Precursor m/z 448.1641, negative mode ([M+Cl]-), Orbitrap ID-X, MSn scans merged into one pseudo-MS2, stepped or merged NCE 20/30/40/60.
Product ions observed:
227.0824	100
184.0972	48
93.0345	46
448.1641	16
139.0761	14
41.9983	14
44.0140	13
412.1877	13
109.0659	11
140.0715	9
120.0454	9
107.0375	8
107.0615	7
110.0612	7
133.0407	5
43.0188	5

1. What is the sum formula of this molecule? C22H27N3O5
2. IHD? 11
3. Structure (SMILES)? c1(Oc2ccc(NC(=O)NC(CCO)C3CCOCC3)cc2)ccccc1C(N)=O
